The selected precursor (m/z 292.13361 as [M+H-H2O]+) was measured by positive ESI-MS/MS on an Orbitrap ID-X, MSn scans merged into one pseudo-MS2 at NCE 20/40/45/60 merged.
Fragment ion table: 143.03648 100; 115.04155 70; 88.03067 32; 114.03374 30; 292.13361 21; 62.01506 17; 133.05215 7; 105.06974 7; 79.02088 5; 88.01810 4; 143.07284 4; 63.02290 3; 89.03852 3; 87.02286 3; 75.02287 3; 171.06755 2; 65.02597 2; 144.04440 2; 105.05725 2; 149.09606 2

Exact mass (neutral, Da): 309.1365. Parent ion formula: C19H18NO2+. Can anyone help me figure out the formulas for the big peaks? 143.03648 C9H5NO+, 133.05215 C8H7NO+, 115.04155 C8H5N+, 114.03374 C8H4N+, 88.03067 C7H4+. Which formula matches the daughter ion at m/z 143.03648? C9H5NO+. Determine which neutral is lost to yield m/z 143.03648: C10H13O. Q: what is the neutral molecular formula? C19H19NO3. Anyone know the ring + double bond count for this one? 11. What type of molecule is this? Organoheterocyclic compounds > Indoles and derivatives > Indolecarboxylic acids and derivatives. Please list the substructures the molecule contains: carboxylic acid, benzene ring, indole. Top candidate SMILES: Cc1ccc(C)c(OCCn2cc(C(=O)O)c3ccccc32)c1.
